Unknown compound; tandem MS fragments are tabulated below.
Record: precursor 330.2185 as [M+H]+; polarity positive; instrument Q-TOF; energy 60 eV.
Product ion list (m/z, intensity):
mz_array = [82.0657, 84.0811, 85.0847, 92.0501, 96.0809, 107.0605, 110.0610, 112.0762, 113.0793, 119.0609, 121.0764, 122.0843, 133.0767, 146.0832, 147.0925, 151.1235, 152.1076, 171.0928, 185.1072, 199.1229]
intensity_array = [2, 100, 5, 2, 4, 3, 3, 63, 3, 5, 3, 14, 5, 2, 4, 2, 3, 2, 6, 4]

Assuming [M+H]+, what neutral mass results? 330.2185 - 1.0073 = 329.2112 Da.
Considering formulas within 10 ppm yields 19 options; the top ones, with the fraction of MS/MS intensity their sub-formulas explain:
C16H28FN3O3 -0.7 ppm, 85%
C19H27N3O2 +2.7 ppm, 96%
C12H24FN9O +7.4 ppm, 92%
C16H31N3O2S -7.5 ppm, 85%
Final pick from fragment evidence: C19H27N3O2, at +2.7 ppm, RDBE 8.
Can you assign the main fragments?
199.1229 C13H15N2+, loss of C6H13NO2
185.1072 C12H13N2+, loss of C7H15NO2
147.0925 C9H11N2+, loss of C10H17NO2
133.0767 C8H9N2+, loss of C11H19NO2
122.0843 C7H10N2+, loss of C12H18NO2
119.0609 C7H7N2+, loss of C12H21NO2
112.0762 C6H10NO+, loss of C13H18N2O
96.0809 C6H10N+, loss of C13H18N2O2
84.0811 C5H10N+, loss of C14H18N2O2; tetrahydropyridinium (piperidine type)
Bond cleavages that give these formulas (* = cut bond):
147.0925 *Nc1ccccc1N(C)CC
122.0843 *Nc1ccccc1N(*)C
119.0609 *Nc1ccccc1N(*)C
84.0811 *C1CCCN(*)C1
Answer: C19H27N3O2, CCN(C)c1ccccc1NC(=O)C1CCCN(C(=O)C2CC2)C1
